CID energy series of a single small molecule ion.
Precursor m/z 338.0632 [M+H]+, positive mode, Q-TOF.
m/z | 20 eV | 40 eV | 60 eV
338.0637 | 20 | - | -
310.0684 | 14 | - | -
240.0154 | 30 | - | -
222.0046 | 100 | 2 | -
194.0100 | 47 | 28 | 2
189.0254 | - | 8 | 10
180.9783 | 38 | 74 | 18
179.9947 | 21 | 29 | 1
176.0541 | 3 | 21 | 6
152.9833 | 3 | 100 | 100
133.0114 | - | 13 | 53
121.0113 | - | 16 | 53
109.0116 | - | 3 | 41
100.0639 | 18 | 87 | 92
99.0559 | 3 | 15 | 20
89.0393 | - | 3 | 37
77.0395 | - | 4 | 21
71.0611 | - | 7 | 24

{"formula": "C14H15N3O3S2", "name": "4-[(2-methyl-5-phenyl-1,3-thiazol-4-yl)sulfonyl]piperazin-2-one", "smiles": "Cc1nc(S(=O)(=O)N2CCNC(=O)C2)c(-c2ccccc2)s1"}
